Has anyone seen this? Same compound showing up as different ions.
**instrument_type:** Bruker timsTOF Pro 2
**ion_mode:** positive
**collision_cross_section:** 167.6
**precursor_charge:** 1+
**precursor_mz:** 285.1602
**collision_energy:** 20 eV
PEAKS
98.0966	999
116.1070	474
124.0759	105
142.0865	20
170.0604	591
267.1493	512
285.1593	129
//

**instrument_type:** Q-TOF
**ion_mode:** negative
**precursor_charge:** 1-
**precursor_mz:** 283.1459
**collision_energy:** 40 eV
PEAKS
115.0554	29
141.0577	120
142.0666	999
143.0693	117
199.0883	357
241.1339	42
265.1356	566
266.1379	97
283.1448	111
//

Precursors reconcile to 284.1529 from 285.1602 as [M+H]+, 284.1532 from 283.1459 as [M-H]-.
Q: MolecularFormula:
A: C17H20N2O2
Q: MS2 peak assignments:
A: from the [M+H]+ precursor, 267.1493 C17H19N2O+; 170.0604 C11H8NO+; 124.0759 C7H10NO+; 116.1070 C6H14NO+; 98.0966 C6H12N+
Q: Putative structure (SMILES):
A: CC1(O)CCCN(C(=O)c2ccc(-c3ccccc3)[nH]2)C1
Q: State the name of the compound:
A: 3-methyl-1-(5-phenyl-1H-pyrrole-2-carbonyl)piperidin-3-ol
